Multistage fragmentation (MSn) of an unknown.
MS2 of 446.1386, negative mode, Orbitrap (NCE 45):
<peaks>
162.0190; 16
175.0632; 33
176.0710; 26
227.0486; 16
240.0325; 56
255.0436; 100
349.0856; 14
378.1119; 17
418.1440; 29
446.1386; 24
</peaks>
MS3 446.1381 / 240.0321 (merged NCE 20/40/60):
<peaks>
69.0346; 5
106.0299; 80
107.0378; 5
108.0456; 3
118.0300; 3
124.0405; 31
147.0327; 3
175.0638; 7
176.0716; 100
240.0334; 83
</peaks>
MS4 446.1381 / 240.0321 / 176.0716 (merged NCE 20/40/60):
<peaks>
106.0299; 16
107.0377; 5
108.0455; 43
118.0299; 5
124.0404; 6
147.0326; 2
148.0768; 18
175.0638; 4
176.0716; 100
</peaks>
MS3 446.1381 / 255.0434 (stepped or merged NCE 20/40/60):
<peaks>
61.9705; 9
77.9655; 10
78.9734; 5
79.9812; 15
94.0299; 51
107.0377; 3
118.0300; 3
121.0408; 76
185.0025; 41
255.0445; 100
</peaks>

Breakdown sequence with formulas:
C21H24N3O6S-, minus C11H14N2O2 gives C10H10NO4S-, minus O2S gives C10H10NO2-
C21H24N3O6S-, minus C11H13NO2 gives C10H11N2O4S-
adduct	[M-H]-
formula	C21H25N3O6S
name	1-[(2-ETHYL-3-OXO-3,4-DIHYDRO-2H-1,4-BENZOXAZIN-6-YL)SULFONYL]-N-[(FURAN-2-YL)METHYL]PIPERIDINE-4-CARBOXAMIDE
smiles	N(Cc1ccco1)C(=O)C1CCN(S(=O)(=O)c2ccc3c(c2)NC(=O)C(CC)O3)CC1
